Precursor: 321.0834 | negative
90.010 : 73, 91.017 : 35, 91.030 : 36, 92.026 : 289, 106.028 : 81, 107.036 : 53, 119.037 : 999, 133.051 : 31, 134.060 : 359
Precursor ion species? [M-H]-. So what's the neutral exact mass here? 322.0900. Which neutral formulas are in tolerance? C14H15FN4O2S (+2.2 ppm), C11H13F3N4O4 (+5.5 ppm), C14H10N8O2 (-6.2 ppm), C8H15ClF4N6O (-7.8 ppm), C11H16F6N2S (-9.8 ppm); 74 CHNOPSFCl formulas within 10 ppm. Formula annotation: C14H15FN4O2S. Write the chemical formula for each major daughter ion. 119.037 C5H3N4-; 92.026 C4H2N3-; 90.010 C4N3-. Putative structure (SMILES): CCn1ncc(C#N)c1NS(=O)(=O)Cc1ccc(C)c(F)c1. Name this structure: N-(4-cyano-1-ethyl-1H-pyrazol-5-yl)-1-(3-fluoro-4-methylphenyl)methanesulfonamide. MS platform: Bruker timsTOF Pro 2. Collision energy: 40 eV. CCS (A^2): 170.9.
